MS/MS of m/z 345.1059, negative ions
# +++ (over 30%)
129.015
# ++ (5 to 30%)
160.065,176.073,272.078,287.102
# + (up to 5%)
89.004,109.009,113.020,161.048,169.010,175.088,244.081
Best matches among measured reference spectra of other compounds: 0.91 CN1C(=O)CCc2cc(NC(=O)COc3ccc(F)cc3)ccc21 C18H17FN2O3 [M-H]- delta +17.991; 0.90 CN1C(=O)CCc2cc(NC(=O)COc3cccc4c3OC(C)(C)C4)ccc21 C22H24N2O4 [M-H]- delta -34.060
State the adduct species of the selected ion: [M-H]-
Give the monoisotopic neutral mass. 346.1129
Possible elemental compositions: C12H24ClFN2O4S (+0.7 ppm), C18H16F2N2O3 (+0.8 ppm), C12H18F4N2O5 (-5.8 ppm), C19H23O2PS (-7.1 ppm); 89 CHNOPSFCl formulas within 10 ppm
Chemical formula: C18H16F2N2O3
Can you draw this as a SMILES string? CN1C(=O)CCc2cc(NC(=O)COc3ccc(F)c(F)c3)ccc21
Proper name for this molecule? 2-(3,4-difluorophenoxy)-N-(1-methyl-2-oxo-1,2,3,4-tetrahydroquinolin-6-yl)acetamide
Instrument: Bruker timsTOF Pro 2
Collision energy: 40 eV
CCS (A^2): 185.8
